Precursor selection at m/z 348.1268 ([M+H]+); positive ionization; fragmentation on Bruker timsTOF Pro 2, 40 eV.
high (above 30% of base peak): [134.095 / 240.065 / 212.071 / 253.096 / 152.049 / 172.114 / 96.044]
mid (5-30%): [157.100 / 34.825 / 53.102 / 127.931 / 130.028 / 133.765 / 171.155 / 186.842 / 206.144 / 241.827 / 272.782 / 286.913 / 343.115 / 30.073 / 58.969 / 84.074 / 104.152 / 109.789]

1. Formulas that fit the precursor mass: C18H21NO4S (+1.1 ppm), C10H21Cl2F2N7 (-2.4 ppm), C12H26ClNO6S (+7.5 ppm), C10H18ClN9O3 (-7.5 ppm), C15H17N5O5 (-9.9 ppm); 70 CHNOPSFCl formulas within 10 ppm
2. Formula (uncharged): C18H21NO4S
3. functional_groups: carboxylic acid, aniline nitrogen, sulfonamide, benzene ring
4. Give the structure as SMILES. O=C(O)Cc1cccc(S(=O)(=O)N(C)c2ccc(C(C)C)cc2)c1
